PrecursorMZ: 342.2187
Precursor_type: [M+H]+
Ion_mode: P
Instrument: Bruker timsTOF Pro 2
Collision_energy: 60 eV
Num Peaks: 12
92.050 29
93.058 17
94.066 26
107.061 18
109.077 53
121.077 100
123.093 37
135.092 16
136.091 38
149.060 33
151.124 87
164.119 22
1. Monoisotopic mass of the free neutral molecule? 341.2103
2. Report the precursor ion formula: C20H28N3O2+
3. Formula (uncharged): C20H27N3O2
4. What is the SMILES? CCC(NCc1ccc(N(C)CC)nc1)c1ccc2c(c1)OCCO2
